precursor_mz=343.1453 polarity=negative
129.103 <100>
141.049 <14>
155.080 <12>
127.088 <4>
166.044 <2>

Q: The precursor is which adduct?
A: [M+HCOO]-
Q: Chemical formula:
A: C13H22N4O2S
Q: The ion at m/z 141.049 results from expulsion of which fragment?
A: C8H14N2O4
Q: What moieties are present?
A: amide, urea, thiazole
Q: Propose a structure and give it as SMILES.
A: CCc1nc(CNC(=O)NCC(=O)NCC(C)C)cs1
Q: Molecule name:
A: 2-({[(2-ethyl-1,3-thiazol-4-yl)methyl]carbamoyl}amino)-N-(2-methylpropyl)acetamide
Q: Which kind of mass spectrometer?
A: Bruker timsTOF Pro 2
Q: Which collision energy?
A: 40 eV
Q: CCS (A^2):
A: 185.8
